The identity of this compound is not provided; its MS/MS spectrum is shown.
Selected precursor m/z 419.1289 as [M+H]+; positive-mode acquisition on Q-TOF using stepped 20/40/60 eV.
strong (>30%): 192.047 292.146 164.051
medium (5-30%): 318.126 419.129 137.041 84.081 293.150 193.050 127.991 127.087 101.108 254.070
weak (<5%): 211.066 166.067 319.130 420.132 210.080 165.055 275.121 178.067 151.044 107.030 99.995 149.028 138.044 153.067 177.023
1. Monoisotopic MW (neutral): 418.1208
2. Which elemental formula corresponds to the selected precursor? C20H21ClFN4O3+
3. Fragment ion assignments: 292.146 C15H19FN3O2+, 192.047 C10H7FNO2+, 166.067 C9H9FNO+, 164.051 C9H7FNO+, 127.087 C6H11N2O+, 101.108 C5H13N2+, 84.081 C5H10N+
4. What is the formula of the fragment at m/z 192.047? C10H7FNO2+
5. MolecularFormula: C20H20ClFN4O3
6. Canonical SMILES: COc1ccc(F)c2[nH]c(C(=O)NC3CCN(C(=O)c4cc(Cl)c[nH]4)CC3)cc12
